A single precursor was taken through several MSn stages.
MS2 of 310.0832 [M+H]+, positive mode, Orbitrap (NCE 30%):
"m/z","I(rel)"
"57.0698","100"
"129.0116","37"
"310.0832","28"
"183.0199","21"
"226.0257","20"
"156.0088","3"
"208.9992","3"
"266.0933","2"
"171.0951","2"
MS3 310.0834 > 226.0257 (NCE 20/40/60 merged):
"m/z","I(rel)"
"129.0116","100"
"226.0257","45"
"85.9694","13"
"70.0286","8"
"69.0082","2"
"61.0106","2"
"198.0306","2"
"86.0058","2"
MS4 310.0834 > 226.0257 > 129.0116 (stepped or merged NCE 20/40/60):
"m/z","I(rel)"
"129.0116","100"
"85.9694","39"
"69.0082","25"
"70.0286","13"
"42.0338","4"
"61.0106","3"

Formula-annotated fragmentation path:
C11H15F3N3O2S+ -(C5H8O)-> C6H7F3N3OS+ -(C2H2F3N)-> C4H5N2OS+
Formula:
C11H14F3N3O2S
What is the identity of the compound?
2,2-dimethyl-N-[5-oxo-6-(trifluoromethyl)-2,3,5,6-tetrahydroimidazo[2,1-b][1,3]thiazol-6-yl]propanamide
Give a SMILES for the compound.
C1CSC2=NC(NC(=O)C(C)(C)C)(C(F)(F)F)C(=O)N12
